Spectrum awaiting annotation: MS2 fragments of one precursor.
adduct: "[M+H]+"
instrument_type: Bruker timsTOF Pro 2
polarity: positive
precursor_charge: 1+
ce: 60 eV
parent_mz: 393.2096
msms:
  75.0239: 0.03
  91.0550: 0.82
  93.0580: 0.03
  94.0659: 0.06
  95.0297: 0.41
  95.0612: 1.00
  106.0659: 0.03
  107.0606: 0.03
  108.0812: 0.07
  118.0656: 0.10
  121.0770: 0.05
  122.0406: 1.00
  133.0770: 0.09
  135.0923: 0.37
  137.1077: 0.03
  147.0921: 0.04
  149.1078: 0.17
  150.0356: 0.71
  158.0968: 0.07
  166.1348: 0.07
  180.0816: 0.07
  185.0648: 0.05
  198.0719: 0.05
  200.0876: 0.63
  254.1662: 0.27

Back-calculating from [M+H]+, 393.2096 - 1.0073 yields a neutral mass of 392.2023 Da.
Mass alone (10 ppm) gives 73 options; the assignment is C23H25FN4O, error +2.8 ppm, RDBE 13.
Candidate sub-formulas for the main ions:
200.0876 C13H11FN+, loss of C10H15N3O
158.0968 C11H12N+, loss of C12H14FN3O
150.0356 C8H5FNO+, loss of C15H21N3
149.1078 C9H13N2+, loss of C14H13FN2O
122.0406 C7H5FN+, loss of C16H21N3O
118.0656 C8H8N+, loss of C15H18FN3O
95.0297 C6H4F+, loss of C17H22N4O
Fragment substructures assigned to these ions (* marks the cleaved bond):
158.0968 *C1CCN(C(*)c2ccccc2)C1
150.0356 *C(*)C(=O)Nc1ccc(F)cc1
149.1078 *CCC(C*)Cc1cnn(C)c1
95.0297 *c1ccc(F)cc1
Taken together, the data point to N(C(=O)C(c1ccccc1)N1CCC(Cc2cnn(C)c2)C1)c1ccc(F)cc1 (C23H25FN4O).
